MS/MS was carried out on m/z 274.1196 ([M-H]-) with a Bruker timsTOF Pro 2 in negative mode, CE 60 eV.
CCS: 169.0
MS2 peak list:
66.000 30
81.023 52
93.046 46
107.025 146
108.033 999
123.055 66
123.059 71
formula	C14H17N3O3
groups	alcohol; methoxy; urea; pyridine; piperidine; alkyne
smiles	C#CC1(O)CCN(C(=O)Nc2ccnc(OC)c2)CC1
